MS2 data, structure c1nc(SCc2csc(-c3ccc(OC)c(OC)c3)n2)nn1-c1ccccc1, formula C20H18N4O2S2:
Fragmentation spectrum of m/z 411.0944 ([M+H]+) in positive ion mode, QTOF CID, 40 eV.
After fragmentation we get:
70.996;8
164.072;27
203.041;5
219.035;3
234.059;100 C12H12NO2S+
236.056;6
266.030;2 C12H12NO2S2+
CCS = 197.6
